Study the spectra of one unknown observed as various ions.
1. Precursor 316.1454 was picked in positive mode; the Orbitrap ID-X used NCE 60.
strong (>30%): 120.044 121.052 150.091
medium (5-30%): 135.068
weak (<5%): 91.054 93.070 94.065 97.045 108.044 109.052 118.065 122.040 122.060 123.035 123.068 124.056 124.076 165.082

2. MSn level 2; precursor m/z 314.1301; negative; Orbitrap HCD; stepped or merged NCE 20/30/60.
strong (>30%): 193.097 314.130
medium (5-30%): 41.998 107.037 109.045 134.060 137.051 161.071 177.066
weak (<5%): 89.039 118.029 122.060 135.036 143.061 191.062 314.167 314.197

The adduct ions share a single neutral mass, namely 315.1381 from 316.1454 as [M+H]+; 315.1374 from 314.1301 as [M-H]-.
- Determine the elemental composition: C17H18FN3O2
- MS2 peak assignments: from the [M-H]- precursor, 193.097 C10H13N2O2-; 177.066 C9H9N2O2-; 161.071 C9H9N2O-; 137.051 C7H6FN2-; 41.998 CNO-
- Structure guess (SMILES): COc1ccccc1NC(C)C(=O)NN=Cc1ccc(F)cc1
